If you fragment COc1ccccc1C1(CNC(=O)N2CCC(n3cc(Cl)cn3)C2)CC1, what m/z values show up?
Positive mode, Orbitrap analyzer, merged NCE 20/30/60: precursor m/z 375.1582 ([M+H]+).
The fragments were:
ABUNDANT (>30%) at m/z 70.0652 [C4H8N+],161.0961 [C11H13O+],172.0638 [C7H11ClN3+],198.0429 [C8H9ClN3O+].
LESS ABUNDANT (5-30%) at m/z 41.0388 [C3H5+],91.0543 [C7H7+],103.0058 [C3H4ClN2+],105.0700 [C8H9+],115.0059 [C4H4ClN2+],121.0649 [C8H9O+],133.0649 [C9H9O+],146.0727,155.0371 [C7H8ClN2+],204.1021 [C12H14NO2+],215.0696 [C8H12ClN4O+],375.1582 [C19H24ClN4O2+].
